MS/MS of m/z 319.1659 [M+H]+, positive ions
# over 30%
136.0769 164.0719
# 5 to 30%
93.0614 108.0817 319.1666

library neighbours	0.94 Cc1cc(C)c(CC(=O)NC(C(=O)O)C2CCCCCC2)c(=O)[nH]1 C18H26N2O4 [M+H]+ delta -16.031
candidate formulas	C9H24ClFN6O3 (+1.2 ppm), C17H22N2O4 (+2.1 ppm), C14H26ClF3O2 (+4.0 ppm), C8H21F3N8S (+7.6 ppm); 33 CHNOPSFCl formulas within 10 ppm
formula	C17H22N2O4
groups	carboxylic acid, amide, pyridine
smiles	c1(C)cc(C)[nH]c(=O)c1CC(=O)NC1CC2CC(C(=O)O)CC21
instrument	Bruker timsTOF Pro 2
collision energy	20/40/60 eV combined
ccs	175.7
